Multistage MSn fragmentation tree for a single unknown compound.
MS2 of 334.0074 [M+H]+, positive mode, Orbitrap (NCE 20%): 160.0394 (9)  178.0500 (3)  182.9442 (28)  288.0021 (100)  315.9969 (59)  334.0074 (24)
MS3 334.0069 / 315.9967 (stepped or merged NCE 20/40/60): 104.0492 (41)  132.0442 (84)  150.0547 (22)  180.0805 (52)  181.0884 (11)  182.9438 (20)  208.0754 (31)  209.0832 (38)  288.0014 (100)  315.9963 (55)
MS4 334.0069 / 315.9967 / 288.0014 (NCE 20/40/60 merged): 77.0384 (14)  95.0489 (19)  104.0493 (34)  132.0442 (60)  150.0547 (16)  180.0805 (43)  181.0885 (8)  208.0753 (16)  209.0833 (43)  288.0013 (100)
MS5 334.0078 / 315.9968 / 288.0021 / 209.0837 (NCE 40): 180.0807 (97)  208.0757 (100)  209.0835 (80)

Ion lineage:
C15H13BrNO3+, minus H2O gives C15H11BrNO2+, minus CO gives C14H11BrNO+, minus Br gives C14H11NO+
1. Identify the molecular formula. C15H12BrNO3
2. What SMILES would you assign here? Nc1c(CC(=O)O)cccc1C(=O)c1ccc(Br)cc1
3. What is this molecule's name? Bromfenac
